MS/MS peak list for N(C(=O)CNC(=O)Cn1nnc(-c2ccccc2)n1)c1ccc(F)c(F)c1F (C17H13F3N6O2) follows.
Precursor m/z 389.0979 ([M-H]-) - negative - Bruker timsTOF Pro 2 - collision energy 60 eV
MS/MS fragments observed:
116.0509 10%
117.0460 22%
146.0216 51% C6H3F3N-
154.0110 100% C7H2F2NO-
156.0270 51% C7H4F2NO-
167.0190 29%
181.0212 8%
186.0171 26% C8H3F3NO-
CCS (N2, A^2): 188.4
